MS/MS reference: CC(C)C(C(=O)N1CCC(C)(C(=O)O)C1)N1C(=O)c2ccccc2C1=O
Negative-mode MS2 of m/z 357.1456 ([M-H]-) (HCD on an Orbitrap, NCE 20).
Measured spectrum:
- dominant, >30%: 128.0717	313.1566	357.1463
- intermediate, 5-30%: 146.0254	195.0886	245.0940
- minor, <5%: 159.0329	202.0880	285.1623	295.1460
